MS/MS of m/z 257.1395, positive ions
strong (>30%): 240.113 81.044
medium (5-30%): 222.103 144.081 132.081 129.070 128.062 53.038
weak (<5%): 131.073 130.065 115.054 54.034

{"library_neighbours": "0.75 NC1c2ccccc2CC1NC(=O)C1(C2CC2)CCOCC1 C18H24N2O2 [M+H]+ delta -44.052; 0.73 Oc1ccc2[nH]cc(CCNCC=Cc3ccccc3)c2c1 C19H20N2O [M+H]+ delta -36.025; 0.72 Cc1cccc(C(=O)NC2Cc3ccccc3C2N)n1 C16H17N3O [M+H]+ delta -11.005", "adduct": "[M+H]+", "formula": "C14H16N4O", "neutral_losses": "H3N (ammonia) to 240.113", "smiles": "c1cccc2c1CC(NC(=O)Cn1cccn1)C2N", "instrument": "Orbitrap ID-X", "collision_energy": "merged NCE 15/20/60"}
